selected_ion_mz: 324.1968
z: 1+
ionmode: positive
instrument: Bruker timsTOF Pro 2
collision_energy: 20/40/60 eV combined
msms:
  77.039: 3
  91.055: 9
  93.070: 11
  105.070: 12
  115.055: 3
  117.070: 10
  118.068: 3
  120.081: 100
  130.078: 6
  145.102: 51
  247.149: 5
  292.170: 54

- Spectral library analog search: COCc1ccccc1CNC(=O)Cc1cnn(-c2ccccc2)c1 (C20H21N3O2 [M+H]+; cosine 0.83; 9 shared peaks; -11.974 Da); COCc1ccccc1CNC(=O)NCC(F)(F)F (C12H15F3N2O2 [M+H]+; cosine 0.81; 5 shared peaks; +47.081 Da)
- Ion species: [M+H]+
- what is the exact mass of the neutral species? 323.1885
- Anyone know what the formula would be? C21H25NO2
- Please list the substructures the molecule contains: amide, methoxy, benzene ring
- Elucidated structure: COCc1ccccc1CNC(=O)Cc1ccc2c(c1)CCCC2
- Compound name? N-{[2-(methoxymethyl)phenyl]methyl}-2-(5,6,7,8-tetrahydronaphthalen-2-yl)acetamide
